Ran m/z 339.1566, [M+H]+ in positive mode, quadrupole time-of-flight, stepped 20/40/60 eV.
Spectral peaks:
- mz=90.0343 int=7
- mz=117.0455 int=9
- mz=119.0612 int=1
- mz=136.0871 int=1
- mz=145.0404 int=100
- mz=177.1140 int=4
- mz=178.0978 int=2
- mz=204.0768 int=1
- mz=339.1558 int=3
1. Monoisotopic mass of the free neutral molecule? 338.1491
2. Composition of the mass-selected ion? C17H19N6O2+
3. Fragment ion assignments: 177.1140 C9H13N4+; 145.0404 C8H5N2O+; 117.0455 C7H5N2+; 90.0343 C6H4N+
4. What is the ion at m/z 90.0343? C6H4N+
5. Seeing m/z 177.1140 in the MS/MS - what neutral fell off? C8H6N2O2
6. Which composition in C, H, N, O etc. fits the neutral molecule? C17H18N6O2
7. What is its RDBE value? 12
8. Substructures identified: amide; lactam; pyridine; pyrazole
9. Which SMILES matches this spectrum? Cn1nccc1C1NC(=O)CCC1NC(=O)c1cnn2ccccc12
10. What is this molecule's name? N-[(2R,3R)-2-(1-methyl-1H-pyrazol-5-yl)-6-oxopiperidin-3-yl]pyrazolo[1,5-a]pyridine-3-carboxamide
